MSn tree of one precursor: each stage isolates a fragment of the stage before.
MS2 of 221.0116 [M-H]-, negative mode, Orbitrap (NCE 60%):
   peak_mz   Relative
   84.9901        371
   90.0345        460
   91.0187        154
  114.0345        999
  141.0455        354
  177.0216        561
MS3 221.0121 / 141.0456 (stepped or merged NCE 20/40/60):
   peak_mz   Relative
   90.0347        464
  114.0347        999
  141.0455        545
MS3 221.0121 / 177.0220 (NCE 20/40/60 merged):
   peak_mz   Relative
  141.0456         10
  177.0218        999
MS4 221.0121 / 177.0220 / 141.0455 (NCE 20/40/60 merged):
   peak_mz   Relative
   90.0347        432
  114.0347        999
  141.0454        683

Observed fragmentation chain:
C10H6ClN2O2-, minus CHClO2 gives C9H5N2-
C10H6ClN2O2-, minus CO2 gives C9H6ClN2-, minus ClH gives C9H5N2-
{"formula": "C10H7ClN2O2", "smiles": "O=C(O)c1cn[nH]c1-c1cccc(Cl)c1"}
